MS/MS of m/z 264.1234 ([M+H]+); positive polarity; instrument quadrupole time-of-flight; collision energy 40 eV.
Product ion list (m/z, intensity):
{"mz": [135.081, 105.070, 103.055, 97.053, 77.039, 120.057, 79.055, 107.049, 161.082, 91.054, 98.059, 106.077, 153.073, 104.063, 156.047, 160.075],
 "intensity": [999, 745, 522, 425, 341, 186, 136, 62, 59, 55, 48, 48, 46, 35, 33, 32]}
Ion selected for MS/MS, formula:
C14H18NO4+
Peak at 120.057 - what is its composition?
C8H8O+
Determine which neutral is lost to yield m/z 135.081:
C5H7NO3
Give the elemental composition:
C14H17NO4
Which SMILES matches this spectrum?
CCc1ccccc1OCC(=O)NC1(C(=O)O)CC1
